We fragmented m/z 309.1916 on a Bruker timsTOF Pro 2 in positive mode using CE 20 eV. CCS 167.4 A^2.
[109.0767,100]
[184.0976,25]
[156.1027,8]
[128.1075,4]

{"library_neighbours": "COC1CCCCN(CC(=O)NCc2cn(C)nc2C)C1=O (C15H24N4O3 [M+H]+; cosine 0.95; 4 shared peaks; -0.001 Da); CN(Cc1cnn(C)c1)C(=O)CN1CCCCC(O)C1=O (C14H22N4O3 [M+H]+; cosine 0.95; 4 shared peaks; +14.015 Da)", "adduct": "[M+H]+", "candidate_formulas": "C13H26F2N4S (-1.0 ppm), C15H24N4O3 (-1.7 ppm), C14H28O7 (+2.7 ppm), C13H23F3N4O (+6.3 ppm); 16 CHNOPSFCl formulas within 10 ppm", "formula": "C15H24N4O3", "precursor_ion": "C15H25N4O3+", "fragments": "184.0976 C9H14NO3+, 156.1027 C8H14NO2+, 109.0767 C6H9N2+", "smiles": "n1cc(CNC(=O)CN2CCCCC(OC)C2=O)c(C)n1C"}
